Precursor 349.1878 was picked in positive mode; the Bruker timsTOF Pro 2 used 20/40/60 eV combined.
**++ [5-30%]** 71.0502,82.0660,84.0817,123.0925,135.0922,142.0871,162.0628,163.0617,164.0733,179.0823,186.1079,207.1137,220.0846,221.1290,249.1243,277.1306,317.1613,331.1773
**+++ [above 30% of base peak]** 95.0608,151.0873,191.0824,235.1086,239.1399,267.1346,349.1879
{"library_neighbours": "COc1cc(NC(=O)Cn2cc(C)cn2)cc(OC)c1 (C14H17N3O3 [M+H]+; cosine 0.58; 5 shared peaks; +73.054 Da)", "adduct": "[M+H]+", "formula": "C17H24N4O4", "fragments": "267.1346 C13H19N2O4+; 239.1399 C12H19N2O3+; 235.1086 C12H15N2O3+; 151.0873 C8H11N2O+; 95.0608 C5H7N2+", "smiles": "COCC1CN(C(=O)c2cc(Cn3cc(C)cn3)on2)CC(C)(C)O1", "name": "6-(methoxymethyl)-2,2-dimethyl-4-{5-[(4-methyl-1H-pyrazol-1-yl)methyl]-1,2-oxazole-3-carbonyl}morpholine"}
